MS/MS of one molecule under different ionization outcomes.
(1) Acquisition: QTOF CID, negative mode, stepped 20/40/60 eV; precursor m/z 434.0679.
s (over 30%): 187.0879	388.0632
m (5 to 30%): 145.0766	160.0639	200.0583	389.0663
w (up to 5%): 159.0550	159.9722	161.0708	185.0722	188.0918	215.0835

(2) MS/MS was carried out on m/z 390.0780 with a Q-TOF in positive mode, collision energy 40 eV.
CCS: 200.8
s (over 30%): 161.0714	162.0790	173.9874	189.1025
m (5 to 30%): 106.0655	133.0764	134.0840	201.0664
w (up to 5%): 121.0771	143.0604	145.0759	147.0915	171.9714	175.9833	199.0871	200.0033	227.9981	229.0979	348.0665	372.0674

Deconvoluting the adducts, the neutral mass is 389.0697 from 434.0679 as [M+HCOO]-, 389.0707 from 390.0780 as [M+H]+.
Formula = C19H17Cl2N3O2
Fragments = from the [M+H]+ precursor, 189.1025 C11H13N2O+; 173.9874 C7H6Cl2N+; 161.0714 C9H9N2O+; 134.0840 C8H10N2+; 133.0764 C8H9N2+
Smiles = O=C1CCc2ccc(NC3CCN(c4ccc(Cl)c(Cl)c4)C3=O)cc2N1
